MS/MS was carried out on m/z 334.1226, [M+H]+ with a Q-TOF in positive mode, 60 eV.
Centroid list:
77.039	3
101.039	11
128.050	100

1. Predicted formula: C16H19N3O3S
2. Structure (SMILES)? CC1CN(C(=O)c2nccc3ccccc23)CCN1S(C)(=O)=O
